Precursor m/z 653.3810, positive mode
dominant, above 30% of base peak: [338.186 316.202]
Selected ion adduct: [2M+Na]+
Exact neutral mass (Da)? 315.1947
Formula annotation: C18H25N3O2
Instrument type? Bruker timsTOF Pro 2
CE: 20 eV
CCS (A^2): 251.9
